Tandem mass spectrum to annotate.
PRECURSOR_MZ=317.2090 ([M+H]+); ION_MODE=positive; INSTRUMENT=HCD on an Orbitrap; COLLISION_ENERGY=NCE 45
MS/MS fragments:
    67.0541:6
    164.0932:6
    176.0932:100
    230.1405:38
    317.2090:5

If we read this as [M+H]+, the neutral should be 317.2090 - 1.0073 = 316.2017 Da.
At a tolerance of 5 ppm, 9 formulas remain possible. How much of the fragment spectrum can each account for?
C18H27F3O +1.0 ppm, 4%
C16H24N6O +1.8 ppm, 100%
C16H32N2S2 +3.3 ppm, 4%
C21H26F2 +4.6 ppm, 4%
Alternative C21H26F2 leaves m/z 176.0932 unexplained; C16H24N6O annotates it as C8H10N5+.
Given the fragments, C16H24N6O is the most plausible formula (+1.8 ppm; RDBE 8).
Candidate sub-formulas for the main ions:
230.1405 C12H16N5+, loss of C4H9NO
176.0932 C8H10N5+, loss of C8H15NO
164.0932 C7H10N5+, loss of C9H15NO
67.0541 C5H7+, loss of C11H18N6O
Annotated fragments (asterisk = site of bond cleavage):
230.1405 *C1CCN(c2c(C)c(C)nc3ncnn23)CC1
164.0932 *N(*)c1c(C)c(C)nc2ncnn12
We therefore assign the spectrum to Cc1nc2ncnn2c(N2CCC(N3CCC(O)C3)CC2)c1C, a compound of formula C16H24N6O.
